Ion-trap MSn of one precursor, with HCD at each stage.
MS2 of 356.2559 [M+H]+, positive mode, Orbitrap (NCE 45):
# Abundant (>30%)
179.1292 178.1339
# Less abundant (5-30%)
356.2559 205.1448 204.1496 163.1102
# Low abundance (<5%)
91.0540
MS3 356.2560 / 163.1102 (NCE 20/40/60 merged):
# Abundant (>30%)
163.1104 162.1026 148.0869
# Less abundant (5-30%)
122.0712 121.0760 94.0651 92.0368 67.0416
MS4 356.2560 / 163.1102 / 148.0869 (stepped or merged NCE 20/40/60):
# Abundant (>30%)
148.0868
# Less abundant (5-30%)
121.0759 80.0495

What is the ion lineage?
C19H30N7+, minus C10H17N4 gives C9H13N3+, minus CH3 gives C8H10N3+
What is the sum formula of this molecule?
C19H29N7
Deduced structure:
CCNc1cc(C)nc(N2CCN(c3ccc(C(C)(C)C)nn3)CC2)n1
